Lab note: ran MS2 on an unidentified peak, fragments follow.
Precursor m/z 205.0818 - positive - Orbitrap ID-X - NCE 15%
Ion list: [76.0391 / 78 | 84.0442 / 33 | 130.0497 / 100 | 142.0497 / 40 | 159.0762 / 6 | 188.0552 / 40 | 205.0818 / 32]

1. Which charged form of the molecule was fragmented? [M+H]+
2. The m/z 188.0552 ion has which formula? C7H10NO5+
3. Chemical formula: C7H12N2O5
4. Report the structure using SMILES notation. OC(=O)CNC(=O)CCC(N)C(=O)O
5. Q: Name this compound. gamma-Glu-Gly
6. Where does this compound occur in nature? Dietes robinsoniana, Dietes iridioides, Dietes bicolor, among others
